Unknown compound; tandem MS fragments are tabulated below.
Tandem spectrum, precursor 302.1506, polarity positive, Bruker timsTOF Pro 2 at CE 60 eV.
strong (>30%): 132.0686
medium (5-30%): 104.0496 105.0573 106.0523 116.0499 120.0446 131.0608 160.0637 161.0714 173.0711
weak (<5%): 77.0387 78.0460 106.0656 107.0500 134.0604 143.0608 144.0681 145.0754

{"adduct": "[M+H]+", "formula": "C16H19N3O3", "smiles": "O=C(COc1cccc(-n2ccnc2)c1)NC1CCOCC1"}
